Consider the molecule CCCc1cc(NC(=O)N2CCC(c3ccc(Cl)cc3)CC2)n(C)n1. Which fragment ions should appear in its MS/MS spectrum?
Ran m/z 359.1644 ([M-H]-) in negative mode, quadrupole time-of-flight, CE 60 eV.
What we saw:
s, > 30 %	111.0013 [C6H4Cl-], 120.0209 [C5H2N3O-], 123.0809, 135.0445
m, 5–30 %	138.1050 [C7H12N3-], 139.0323 [C8H8Cl-], 158.0981 [C11H12N-], 164.0828 [C8H10N3O-]
CCS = 201.1
